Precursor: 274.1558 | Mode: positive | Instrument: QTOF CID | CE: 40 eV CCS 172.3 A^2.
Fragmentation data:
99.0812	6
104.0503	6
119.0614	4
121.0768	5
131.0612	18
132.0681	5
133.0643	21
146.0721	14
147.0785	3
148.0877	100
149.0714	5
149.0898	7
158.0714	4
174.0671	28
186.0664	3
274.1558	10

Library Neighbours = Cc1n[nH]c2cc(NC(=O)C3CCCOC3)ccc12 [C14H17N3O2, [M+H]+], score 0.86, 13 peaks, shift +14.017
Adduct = [M+H]+
Candidate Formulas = C15H19N3O2 (+2.9 ppm), C13H24NO3P (-3.1 ppm), C12H23N3O2S (-9.4 ppm); 13 CHNOPSFCl formulas within 10 ppm
Formula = C15H19N3O2
Fragments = 174.0671 C9H8N3O+; 158.0714 C9H8N3+; 148.0877 C8H10N3+; 146.0721 C8H8N3+; 131.0612 C8H7N2+; 119.0614 C7H7N2+; 99.0812 C6H11O+
Smiles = Cc1cc(NC(=O)C2OC(C)CC2C)cc2[nH]ncc12
